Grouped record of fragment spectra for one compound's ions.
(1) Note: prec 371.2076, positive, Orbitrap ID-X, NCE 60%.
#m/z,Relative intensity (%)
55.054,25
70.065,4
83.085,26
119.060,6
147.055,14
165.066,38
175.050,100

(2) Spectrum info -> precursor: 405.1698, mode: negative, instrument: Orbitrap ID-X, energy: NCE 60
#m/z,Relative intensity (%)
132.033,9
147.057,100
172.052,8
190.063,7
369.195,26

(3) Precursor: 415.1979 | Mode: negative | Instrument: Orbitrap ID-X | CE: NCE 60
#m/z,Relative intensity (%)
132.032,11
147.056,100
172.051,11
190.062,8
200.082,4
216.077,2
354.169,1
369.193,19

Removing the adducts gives 370.2003 from 371.2076 as [M+H]+, 370.2004 from 405.1698 as [M+Cl]-, 370.1997 from 415.1979 as [M+HCOO]-.
Which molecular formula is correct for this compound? C20H26N4O3. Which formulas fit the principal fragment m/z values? from the [M+H]+ precursor, 175.050 C9H7N2O2+, 165.066 C8H9N2O2+, 147.055 C8H7N2O+, 83.085 C6H11+, 55.054 C4H7+. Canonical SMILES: Cn1c(=O)[nH]c2ccc(C(=O)NC3CCN(C(=O)C4CCCCC4)C3)cc21.
